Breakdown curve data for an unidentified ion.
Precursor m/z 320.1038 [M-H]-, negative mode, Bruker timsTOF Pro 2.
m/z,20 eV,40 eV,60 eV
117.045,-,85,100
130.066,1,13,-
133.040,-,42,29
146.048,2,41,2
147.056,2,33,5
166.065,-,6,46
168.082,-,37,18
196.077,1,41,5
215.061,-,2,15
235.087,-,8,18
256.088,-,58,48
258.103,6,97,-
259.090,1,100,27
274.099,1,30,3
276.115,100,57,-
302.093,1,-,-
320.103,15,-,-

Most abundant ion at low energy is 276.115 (C17H14N3O-); at high energy it is 117.045 (C7H5N2-).
Fragments	276.115 C17H14N3O-, 274.099 C17H12N3O-, 258.103 C17H12N3-, 256.088 C17H10N3-, 235.087 C15H11N2O-, 147.056 C8H7N2O-, 146.048 C8H6N2O-, 130.066 C9H8N-
Formula	C18H15N3O3
Smiles	O=C(O)C1Cc2ccccc2CN1C(=O)c1ccc2nccn2c1
